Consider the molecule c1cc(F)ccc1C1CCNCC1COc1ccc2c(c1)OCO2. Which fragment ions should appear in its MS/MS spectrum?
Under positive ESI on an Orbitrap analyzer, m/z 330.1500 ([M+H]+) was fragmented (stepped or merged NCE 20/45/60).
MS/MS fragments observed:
<mzs>41.0385 44.0494 56.0493 70.0649 109.0446 123.0602 135.0602 151.0388 161.0759 163.0916 192.1181 330.1498</mzs>
<intensities>4 32 6 74 10 9 12 9 4 7 26 100</intensities>
